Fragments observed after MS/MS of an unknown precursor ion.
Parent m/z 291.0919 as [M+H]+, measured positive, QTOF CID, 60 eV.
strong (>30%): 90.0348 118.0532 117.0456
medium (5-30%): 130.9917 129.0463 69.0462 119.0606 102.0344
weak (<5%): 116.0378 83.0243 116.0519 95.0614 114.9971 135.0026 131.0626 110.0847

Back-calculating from [M+H]+, 291.0919 - 1.0073 yields a neutral mass of 290.0846 Da.
Formula: C13H14N4O2S, +3.0 ppm, RDBE 9 (one of 47 candidates at 10 ppm).
Product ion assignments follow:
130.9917 C3H3N2O2S+, loss of C10H12N2
119.0606 C7H7N2+, loss of C6H8N2O2S
118.0532 C7H6N2+, loss of C6H9N2O2S
117.0456 C7H5N2+, loss of C6H10N2O2S
102.0344 C7H4N+, loss of C6H11N3O2S
90.0348 C6H4N+, loss of C7H11N3O2S
69.0462 C3H5N2+, loss of C10H10N2O2S
Hence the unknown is CC(C)n1cc(S(=O)(=O)Nc2ccccc2C#N)cn1, corresponding to C13H14N4O2S.
